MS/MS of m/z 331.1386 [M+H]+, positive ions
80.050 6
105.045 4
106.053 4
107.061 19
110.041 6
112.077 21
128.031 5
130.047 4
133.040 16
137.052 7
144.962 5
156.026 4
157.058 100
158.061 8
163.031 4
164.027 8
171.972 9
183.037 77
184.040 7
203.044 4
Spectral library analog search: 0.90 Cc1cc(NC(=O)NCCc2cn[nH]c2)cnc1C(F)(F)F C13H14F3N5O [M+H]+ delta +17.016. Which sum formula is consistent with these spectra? C14H17F3N4O2. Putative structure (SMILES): Cc1cc(NC(=O)NC2CC(CC(N)=O)C2)cnc1C(F)(F)F. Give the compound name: 2-[3-({[5-methyl-6-(trifluoromethyl)pyridin-3-yl]carbamoyl}amino)cyclobutyl]acetamide. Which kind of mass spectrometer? Bruker timsTOF Pro 2. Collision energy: 60 eV. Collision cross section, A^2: 173.0.
